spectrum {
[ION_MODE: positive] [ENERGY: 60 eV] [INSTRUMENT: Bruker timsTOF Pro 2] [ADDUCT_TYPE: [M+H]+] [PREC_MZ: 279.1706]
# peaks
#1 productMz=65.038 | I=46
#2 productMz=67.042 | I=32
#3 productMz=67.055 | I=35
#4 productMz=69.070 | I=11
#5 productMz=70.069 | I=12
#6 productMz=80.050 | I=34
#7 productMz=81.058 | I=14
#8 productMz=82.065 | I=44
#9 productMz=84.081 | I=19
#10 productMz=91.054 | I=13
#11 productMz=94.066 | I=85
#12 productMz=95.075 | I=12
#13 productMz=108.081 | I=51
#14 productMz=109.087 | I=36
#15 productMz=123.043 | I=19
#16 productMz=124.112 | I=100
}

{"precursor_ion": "C15H23N2O3+", "formula": "C15H22N2O3", "rdbe": "6", "groups": "carboxylic acid, amide, tertiary amine, pyrrolidine", "smiles": "CC1CN(C2CC2)CC1NC(=O)C1(C(=O)O)CC=CC1"}
